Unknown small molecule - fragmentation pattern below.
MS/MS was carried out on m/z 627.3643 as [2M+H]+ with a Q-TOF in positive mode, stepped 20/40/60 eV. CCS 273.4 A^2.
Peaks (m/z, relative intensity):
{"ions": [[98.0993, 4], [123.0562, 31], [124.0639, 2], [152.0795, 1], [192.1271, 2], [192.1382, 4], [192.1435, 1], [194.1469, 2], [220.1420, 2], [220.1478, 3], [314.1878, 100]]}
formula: C18H23N3O2
smiles: CCc1cc(C(=O)N2CCC(COc3ccccc3)CC2)[nH]n1
